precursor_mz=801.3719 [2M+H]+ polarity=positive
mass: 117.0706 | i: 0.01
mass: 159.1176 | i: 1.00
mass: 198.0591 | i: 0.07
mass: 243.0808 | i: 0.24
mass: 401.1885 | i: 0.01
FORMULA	C22H28N2O3S
PRECURSOR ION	C44H57N4O6S2+
SMILES	Cc1ccc(S(C)(=O)=O)cc1NCC(=O)NC(C)c1ccc2c(c1)CCCC2
INSTRUMENT	Bruker timsTOF Pro 2
COLLISION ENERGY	40 eV
CCS	272.9
